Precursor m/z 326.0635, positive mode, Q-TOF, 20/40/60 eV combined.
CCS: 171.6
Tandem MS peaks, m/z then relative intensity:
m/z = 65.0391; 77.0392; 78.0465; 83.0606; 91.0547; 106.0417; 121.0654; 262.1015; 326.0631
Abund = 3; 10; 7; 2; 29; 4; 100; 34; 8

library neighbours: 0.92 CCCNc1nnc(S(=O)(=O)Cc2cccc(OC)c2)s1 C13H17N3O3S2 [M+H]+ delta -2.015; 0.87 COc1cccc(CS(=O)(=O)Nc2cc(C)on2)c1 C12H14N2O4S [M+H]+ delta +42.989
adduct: [M+H]+
candidate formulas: C12H15Cl2F2N3O (+0.6 ppm), C13H7N7O4 (+0.8 ppm), C11H9F2N7OS (+1.5 ppm), C13H15N3O3S2 (+2.3 ppm), C8H16ClF3N3O3P (-2.4 ppm); 83 CHNOPSFCl formulas within 10 ppm
formula: C13H15N3O3S2
fragments: 121.0654 C8H9O+; 91.0547 C7H7+; 77.0392 C6H5+
smiles: C=CCNc1nnc(S(=O)(=O)Cc2cccc(OC)c2)s1
name: 5-[(3-methoxyphenyl)methanesulfonyl]-N-(prop-2-en-1-yl)-1,3,4-thiadiazol-2-amine
